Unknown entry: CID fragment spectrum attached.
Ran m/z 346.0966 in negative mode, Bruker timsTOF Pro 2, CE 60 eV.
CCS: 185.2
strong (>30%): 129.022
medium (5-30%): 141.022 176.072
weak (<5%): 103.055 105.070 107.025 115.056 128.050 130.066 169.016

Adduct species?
[M-H]-
Anyone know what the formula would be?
C17H18ClN3O3
Best-matching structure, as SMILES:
Cc1nn(CC(=O)N2Cc3ccccc3CC2C(=O)O)c(C)c1Cl
